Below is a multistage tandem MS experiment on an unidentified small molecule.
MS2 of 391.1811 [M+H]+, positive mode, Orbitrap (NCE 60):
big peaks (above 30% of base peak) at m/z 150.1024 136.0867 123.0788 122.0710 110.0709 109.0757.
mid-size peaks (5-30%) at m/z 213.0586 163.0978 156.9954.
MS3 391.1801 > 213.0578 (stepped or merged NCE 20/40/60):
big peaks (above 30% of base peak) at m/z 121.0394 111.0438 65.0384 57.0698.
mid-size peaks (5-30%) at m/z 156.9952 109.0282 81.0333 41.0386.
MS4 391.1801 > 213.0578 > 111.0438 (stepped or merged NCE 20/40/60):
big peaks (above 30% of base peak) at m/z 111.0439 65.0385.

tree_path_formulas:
C19H27N4O3S+ -(C9H14N4)-> C10H13O3S+
1. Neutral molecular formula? C19H26N4O3S
2. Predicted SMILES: C1CN(S(=O)(=O)c2ccc(OCCCC)cc2)CCN1c1ncncc1C
